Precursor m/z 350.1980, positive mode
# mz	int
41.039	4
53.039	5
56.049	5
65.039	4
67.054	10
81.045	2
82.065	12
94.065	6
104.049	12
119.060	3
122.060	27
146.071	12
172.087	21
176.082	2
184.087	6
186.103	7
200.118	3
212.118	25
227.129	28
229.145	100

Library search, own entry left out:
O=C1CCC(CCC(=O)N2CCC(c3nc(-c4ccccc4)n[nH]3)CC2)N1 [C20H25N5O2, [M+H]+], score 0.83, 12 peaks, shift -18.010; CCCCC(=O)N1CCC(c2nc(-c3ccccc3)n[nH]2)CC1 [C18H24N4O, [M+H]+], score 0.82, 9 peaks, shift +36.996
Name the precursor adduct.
[M+H]+
Which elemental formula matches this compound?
C20H23N5O
Product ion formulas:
229.145 C13H17N4+; 227.129 C13H15N4+; 212.118 C13H14N3+; 172.087 C10H10N3+; 146.071 C8H8N3+; 122.060 C7H8NO+; 104.049 C7H6N+; 82.065 C5H8N+
Structure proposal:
Cc1cc(C(=O)N2CCC(c3nc(-c4ccccc4)n[nH]3)CC2)c(C)[nH]1
Instrument:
Orbitrap ID-X, MSn scans merged into one pseudo-MS2
CE:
NCE 20/30/40/60 merged
